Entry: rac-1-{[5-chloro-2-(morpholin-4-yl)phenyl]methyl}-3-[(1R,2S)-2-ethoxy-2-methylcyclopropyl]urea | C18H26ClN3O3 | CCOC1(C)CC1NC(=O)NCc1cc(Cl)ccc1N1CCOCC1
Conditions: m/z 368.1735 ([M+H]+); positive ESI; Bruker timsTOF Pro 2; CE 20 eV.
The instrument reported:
strong (>30%): 253.074 [C12H14ClN2O2+] 368.174 [C18H27ClN3O3+]
medium (5-30%): 99.081 [C6H11O+] 116.107 [C6H14NO+] 210.069 [C11H13ClNO+]
